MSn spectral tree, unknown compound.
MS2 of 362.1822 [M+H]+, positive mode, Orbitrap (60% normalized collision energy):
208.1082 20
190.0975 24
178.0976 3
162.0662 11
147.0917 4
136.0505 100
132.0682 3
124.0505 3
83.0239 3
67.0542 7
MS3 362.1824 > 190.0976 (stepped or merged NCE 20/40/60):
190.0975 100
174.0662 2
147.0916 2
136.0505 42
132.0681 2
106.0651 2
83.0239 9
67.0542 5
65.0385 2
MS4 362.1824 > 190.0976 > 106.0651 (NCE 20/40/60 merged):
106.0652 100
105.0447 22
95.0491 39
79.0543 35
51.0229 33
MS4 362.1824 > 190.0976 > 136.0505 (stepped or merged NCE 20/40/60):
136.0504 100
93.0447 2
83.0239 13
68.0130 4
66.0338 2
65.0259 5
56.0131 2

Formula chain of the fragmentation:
C17H24N5O4+ -(C7H12N2O3)-> C10H12N3O+ -(C3H4N2O)-> C7H8N+
C17H24N5O4+ -(C7H12N2O3)-> C10H12N3O+ -(C4H6)-> C6H6N3O+
{"formula": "C17H23N5O4", "smiles": "CC(C)c1cc(NC(=O)C(=O)Nc2cc(C3CCCOC3)nn2C)no1"}
